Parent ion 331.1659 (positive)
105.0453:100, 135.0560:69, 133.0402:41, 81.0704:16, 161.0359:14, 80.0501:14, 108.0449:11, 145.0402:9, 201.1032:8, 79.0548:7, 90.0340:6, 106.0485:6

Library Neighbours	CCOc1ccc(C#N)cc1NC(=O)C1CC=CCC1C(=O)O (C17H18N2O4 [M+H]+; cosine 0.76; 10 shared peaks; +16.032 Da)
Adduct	[M+H]+
Formula	C18H22N2O4
Fragments	201.1032 C12H13N2O+; 161.0359 C8H5N2O2+; 145.0402 C8H5N2O+; 135.0560 C7H7N2O+; 133.0402 C7H5N2O+; 108.0449 C6H6NO+; 105.0453 C6H5N2+; 81.0704 C6H9+
Name	1-({[5-cyano-2-(propan-2-yloxy)phenyl]carbamoyl}methyl)cyclopentane-1-carboxylic acid
Smiles	CC(C)Oc1ccc(C#N)cc1NC(=O)CC1(C(=O)O)CCCC1
Instrument	Bruker timsTOF Pro 2
Collision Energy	60 eV
Ccs	184.4
